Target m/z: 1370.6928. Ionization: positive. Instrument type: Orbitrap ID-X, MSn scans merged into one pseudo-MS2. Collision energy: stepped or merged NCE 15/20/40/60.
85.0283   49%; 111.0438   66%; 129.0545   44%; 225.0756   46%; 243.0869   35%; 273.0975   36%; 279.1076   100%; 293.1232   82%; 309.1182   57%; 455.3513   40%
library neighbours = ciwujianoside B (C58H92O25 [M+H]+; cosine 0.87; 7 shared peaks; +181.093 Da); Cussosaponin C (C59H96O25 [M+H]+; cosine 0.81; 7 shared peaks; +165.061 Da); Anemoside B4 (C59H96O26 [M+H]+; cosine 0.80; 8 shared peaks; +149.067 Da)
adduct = [M+NH4]+
formula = C64H104O30
groups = ester; alcohol; glycoside
smiles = CC1OC(OC2C(OC3CCC4(C)C(CCC5(C)C4CC=C4C6CC(C)(C)CCC6(C(=O)OC6OCC(O)C(O)C6OC6OC(C)C(OC7OC(CO)C(O)C(O)C7O)C(O)C6O)C(O)CC45C)C3(C)C)OC(CO)C(OC3OCC(O)C(O)C3O)C2O)C(O)C(O)C1O
name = Helianthoside 2
